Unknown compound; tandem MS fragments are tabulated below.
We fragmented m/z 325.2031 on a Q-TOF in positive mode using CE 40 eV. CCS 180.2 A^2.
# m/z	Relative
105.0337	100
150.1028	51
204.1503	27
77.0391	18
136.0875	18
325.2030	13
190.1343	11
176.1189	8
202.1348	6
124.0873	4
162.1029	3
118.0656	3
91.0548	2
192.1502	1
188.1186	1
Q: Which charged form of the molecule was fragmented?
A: [M+H]+
Q: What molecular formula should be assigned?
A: C19H24N4O
Q: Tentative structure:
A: Cc1cnc(N2CCCC(CNC(=O)c3ccccc3)C2)nc1C
Q: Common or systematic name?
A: N-{[1-(4,5-dimethylpyrimidin-2-yl)piperidin-3-yl]methyl}benzamide
